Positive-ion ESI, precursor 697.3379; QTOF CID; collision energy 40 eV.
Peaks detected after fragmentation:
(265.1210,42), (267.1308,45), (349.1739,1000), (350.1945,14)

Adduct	[2M+H]+
Formula	C16H23F3N2O3
Smiles	CC1(C(=O)N2CCC(C3OCCC3NC(=O)C(F)(F)F)CC2)CC1
